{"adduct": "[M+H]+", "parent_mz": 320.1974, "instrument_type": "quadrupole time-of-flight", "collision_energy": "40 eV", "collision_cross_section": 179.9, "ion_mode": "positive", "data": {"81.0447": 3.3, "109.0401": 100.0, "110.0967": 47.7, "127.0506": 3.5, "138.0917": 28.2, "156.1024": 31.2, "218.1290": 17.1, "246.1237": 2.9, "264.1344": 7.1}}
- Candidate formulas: C10H25N9OS (-0.5 ppm), C17H25N3O3 (+1.7 ppm), C10H22FN9O2 (+6.5 ppm), C17H25F4N (-6.9 ppm); 16 CHNOPSFCl formulas within 10 ppm
- Which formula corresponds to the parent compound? C17H25N3O3
- Structure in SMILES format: O(C(=O)C12CCCC1CN(C(=O)c1c[nH]c(C)n1)C2)C(C)(C)C
